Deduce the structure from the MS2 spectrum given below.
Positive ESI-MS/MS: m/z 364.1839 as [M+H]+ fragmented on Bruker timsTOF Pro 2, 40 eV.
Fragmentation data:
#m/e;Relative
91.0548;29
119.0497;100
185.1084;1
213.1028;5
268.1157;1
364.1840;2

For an [M+H]+ ion, the uncharged species has mass 364.1839 - 1.0073 = 363.1766 Da.
55 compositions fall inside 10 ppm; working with C19H23F2N3O2 (+2.2 ppm; RDBE 9).
Subformula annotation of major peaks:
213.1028 C13H13N2O+, loss of C6H11F2NO
119.0497 C8H7O+, loss of C11H17F2N3O
91.0548 C4H8FO+, loss of C15H16FN3O
Suggested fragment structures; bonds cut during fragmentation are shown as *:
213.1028 *C(=O)c1cccc(Cn2nc(C)cc2C)c1
119.0497 *Cc1cccc(C(*)=O)c1
In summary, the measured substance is Cc1cc(C)n(Cc2cccc(C(=O)N3CCOCC3CC(F)F)c2)n1, of composition C19H23F2N3O2.
